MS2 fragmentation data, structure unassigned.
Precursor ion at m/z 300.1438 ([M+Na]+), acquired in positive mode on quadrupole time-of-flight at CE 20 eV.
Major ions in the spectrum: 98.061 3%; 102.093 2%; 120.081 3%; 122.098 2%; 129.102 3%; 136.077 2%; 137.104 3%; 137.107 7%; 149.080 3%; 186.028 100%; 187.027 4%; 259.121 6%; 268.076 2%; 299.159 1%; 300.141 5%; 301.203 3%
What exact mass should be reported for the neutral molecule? 277.1539. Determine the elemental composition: C13H19N5O2. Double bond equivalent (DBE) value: 7. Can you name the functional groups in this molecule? amide, tertiary amine, urea, pyridine. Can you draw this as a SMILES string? NC(=O)c1cccc(NC(=O)N2CCCN(C)CC2)n1.
